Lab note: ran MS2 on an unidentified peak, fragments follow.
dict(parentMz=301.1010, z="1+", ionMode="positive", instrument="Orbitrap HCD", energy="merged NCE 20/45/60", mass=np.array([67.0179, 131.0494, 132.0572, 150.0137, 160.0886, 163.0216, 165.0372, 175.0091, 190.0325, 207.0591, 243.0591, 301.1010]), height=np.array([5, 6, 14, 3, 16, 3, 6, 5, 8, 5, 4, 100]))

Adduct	[M+H]+
Neutral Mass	300.0932
Formula	C16H16N2O2S
Rdbe	10
Smiles	CCOc1ccc(-c2c(C)sc3nc(=O)cc(C)n23)cc1
